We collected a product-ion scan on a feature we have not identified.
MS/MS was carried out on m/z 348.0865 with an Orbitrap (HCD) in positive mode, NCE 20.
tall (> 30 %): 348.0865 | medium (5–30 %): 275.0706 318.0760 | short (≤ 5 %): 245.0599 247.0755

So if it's [M+H]+, the molecule itself is 348.0865 - 1.0073 = 347.0792 Da.
The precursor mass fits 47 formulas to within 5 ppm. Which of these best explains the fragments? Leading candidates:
C12H14F5NO5 0.0 ppm, 100%
C20H13NO5 -0.4 ppm, 100%
C10H11F2N7O5 +0.7 ppm, 100%
C15H14ClN5O3 +2.0 ppm, 100%
C14H14N5O4P +2.5 ppm, 100%
Fragment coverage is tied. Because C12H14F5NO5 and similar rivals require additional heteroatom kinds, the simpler C20H13NO5 is chosen (-0.4 ppm; RDBE 15).
Peak-by-peak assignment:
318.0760 C19H12NO4+, loss of formaldehyde (CH2O)
275.0706 C18H11O3+, loss of C2H3NO2
247.0755 C17H11O2+, loss of C3H3NO3
245.0599 C17H9O2+, loss of C3H5NO3
Hit: Helioxanthin derivative 5-4-2, C20H13NO5, O=C1NCc2c1cc1ccc3c(c1c2-c1ccc2c(c1)OCO2)OCO3
